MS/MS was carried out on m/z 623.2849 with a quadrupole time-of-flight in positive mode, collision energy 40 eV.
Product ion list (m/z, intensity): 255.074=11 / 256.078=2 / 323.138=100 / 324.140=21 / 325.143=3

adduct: [2M+Na]+
neutral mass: 300.1474
formula: C17H20N2O3
fragments: 323.138 C17H20N2NaO3+; 255.074 C12H12N2NaO3+
smiles: COc1ccc(N(C(=O)c2cc(C)no2)C(C)C2CC2)cc1
